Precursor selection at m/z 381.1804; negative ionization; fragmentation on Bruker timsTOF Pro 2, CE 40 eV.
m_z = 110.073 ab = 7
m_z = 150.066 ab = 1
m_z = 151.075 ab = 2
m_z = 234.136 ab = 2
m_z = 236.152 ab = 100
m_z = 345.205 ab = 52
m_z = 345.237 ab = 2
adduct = [M+Cl]-
formula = C17H26N6O2
fragments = 345.205 C17H25N6O2-, 236.152 C11H18N5O-, 110.073 C5H8N3-
name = 2-{4-[(3,5-dimethyl-1,2-oxazol-4-yl)methyl]piperazin-1-yl}-N-(1,3-dimethyl-1H-pyrazol-5-yl)acetamide
smiles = C(c1c(C)noc1C)N1CCN(CC(=O)Nc2cc(C)nn2C)CC1
